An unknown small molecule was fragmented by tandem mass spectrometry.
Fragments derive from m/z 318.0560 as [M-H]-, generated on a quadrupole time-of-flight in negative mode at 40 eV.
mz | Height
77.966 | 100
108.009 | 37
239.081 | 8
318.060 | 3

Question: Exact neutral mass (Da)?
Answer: 319.0627
Question: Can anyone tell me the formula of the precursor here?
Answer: C14H12N3O4S-
Question: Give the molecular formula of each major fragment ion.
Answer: 239.081 C14H11N2O2-, 77.966 NO2S-
Question: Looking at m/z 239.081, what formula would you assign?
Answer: C14H11N2O2-
Question: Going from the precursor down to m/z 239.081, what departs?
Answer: HNO2S
Question: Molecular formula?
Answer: C14H13N3O4S
Question: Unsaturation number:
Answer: 10
Question: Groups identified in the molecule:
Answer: sulfonamide, benzene ring, furan
Question: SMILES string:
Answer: NS(=O)(=O)c1cc(-c2nc(CCc3ccccc3)no2)co1
